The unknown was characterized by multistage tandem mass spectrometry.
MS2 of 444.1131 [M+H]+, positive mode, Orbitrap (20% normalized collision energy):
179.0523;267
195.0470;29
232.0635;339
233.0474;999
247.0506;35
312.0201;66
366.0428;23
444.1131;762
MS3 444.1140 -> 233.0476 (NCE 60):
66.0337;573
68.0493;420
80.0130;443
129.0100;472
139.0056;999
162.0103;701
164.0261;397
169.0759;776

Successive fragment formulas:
C22H23ClN3O3S+ -(C10H13NO2S)-> C12H10ClN2O+
1. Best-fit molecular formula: C22H22ClN3O3S
2. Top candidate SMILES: O=c1ccc(-c2ccc(Cl)cc2)nn1CCNS(=O)(=O)c1ccc2c(c1)CCCC2
